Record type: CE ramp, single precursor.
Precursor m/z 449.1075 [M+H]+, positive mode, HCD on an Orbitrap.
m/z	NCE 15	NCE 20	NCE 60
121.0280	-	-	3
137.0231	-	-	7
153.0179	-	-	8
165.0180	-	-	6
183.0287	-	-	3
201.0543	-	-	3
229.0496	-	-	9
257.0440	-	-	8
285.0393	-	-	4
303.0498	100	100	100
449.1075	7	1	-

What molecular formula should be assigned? C21H20O11. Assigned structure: CC1OC(Oc2cc(O)c3c(=O)c(O)c(-c4ccc(O)c(O)c4)oc3c2)C(O)C(O)C1O. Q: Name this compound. Vincetoxicoside B.
